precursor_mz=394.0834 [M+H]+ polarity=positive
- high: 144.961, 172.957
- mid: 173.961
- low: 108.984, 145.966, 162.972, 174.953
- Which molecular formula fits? C17H17Cl2N5O2
- Can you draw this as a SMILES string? O=C(C1CCCN1C(=O)c1ccc(Cl)c(Cl)c1)N1CCn2cnnc2C1
- Which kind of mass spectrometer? Bruker timsTOF Pro 2
- Energy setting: 60 eV
- Collision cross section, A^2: 192.0
